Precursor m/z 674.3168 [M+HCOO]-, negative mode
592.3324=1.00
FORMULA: C29H48ClN5O8
FRAGMENTS: 592.3324 C29H46N5O8-
SMILES: CN1C(=O)C(C(C)C)N(C)C(=O)C(C(C)CC)NC(=O)C2CCCN2C(=O)C(CC(O)CCl)OC(=O)CCNC(=O)C1C
NAME: Destruxin chl
INSTRUMENT: Orbitrap ID-X
COLLISION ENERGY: NCE 20
